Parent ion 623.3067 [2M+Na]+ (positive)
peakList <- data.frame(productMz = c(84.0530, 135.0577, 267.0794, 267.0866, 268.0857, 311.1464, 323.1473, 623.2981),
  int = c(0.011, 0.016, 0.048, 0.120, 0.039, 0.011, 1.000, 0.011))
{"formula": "C16H20N4O2", "groups": "amide, lactam, benzene ring, imidazole", "smiles": "CC(C)(C)n1c(NC(=O)C2CCC(=O)N2)nc2ccccc21", "instrument": "Bruker timsTOF Pro 2", "collision_energy": "20/40/60 eV combined", "ccs": "247.4"}
